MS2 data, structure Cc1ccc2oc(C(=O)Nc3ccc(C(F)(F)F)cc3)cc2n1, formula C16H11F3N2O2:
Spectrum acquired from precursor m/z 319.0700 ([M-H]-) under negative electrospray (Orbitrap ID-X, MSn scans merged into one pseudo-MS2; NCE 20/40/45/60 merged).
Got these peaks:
HIGH, over 30%: m/z 132.045, 319.070
MID, 5 to 30%: m/z 41.003, 186.017
LOW, up to 5%: m/z 41.998, 65.998, 88.019, 89.027, 90.035, 98.004
